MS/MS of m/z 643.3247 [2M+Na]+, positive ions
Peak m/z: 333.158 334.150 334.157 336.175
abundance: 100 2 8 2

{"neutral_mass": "310.1681", "formula": "C19H22N2O2", "fragments": "333.158 C19H22N2NaO2+", "instrument": "Bruker timsTOF Pro 2", "collision_energy": "20 eV", "ccs": "265.5"}
